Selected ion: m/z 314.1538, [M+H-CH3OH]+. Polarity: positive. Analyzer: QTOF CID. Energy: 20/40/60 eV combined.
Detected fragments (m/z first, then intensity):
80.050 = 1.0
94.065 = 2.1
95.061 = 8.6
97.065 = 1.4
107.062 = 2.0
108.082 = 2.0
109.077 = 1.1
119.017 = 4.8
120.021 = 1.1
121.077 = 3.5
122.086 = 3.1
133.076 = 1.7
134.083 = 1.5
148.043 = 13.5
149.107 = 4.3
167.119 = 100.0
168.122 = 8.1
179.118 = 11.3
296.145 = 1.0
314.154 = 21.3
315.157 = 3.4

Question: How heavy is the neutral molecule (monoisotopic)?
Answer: 345.1722
Question: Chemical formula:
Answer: C15H27N3O4S
Question: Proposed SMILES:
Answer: COC(C)(C)CS(=O)(=O)NCC1CCCOC1c1ccnn1C
